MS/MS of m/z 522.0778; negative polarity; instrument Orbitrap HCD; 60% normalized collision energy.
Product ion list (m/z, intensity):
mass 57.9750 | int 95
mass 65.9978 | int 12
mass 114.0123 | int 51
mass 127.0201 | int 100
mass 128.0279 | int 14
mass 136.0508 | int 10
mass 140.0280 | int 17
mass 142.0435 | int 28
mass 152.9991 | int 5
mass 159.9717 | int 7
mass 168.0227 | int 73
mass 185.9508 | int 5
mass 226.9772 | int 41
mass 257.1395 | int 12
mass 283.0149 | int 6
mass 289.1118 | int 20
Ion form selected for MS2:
[M+HCOO]-
Formula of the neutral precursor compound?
C21H21Cl2N5O2S
Structure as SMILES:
c1ccccc1C(C)NC(=O)CSc1nnc(CC(=O)Nc2ccc(Cl)c(Cl)c2)n1C
